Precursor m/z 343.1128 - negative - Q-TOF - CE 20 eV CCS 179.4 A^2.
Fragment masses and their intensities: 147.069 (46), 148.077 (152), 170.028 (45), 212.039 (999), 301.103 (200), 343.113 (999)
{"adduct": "[M-H]-", "neutral_mass": "344.1195", "formula": "C18H20N2O3S", "name": "N-{2-methyl-5-[(2-phenylcyclopropyl)sulfamoyl]phenyl}acetamide", "smiles": "CC(=O)Nc1cc(S(=O)(=O)NC2CC2c2ccccc2)ccc1C"}
